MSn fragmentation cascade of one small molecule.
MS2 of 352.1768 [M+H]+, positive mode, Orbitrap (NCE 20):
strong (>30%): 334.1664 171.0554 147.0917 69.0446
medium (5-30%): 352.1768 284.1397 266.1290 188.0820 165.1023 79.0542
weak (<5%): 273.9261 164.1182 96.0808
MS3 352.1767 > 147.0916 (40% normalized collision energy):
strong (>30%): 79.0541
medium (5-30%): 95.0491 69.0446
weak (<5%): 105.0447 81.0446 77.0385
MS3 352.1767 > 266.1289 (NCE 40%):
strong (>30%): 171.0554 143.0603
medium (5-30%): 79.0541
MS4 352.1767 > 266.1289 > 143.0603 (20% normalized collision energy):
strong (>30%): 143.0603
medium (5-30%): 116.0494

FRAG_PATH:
C19H22N5O2+ -(C10H11N3O2)-> C9H11N2+
C19H22N5O2+ -(C3H6N2O)-> C16H16N3O+ -(C7H9NO)-> C9H7N2+
formula: C19H21N5O2
smiles: C1(Cn2cccn2)CC(O)C(NC(=O)c2cccc(-c3ccn[nH]3)c2)C1
name: rac-N-[(1R,2R)-2-hydroxy-4-[(1H-pyrazol-1-yl)methyl]cyclopentyl]-3-(1H-pyrazol-3-yl)benzamide
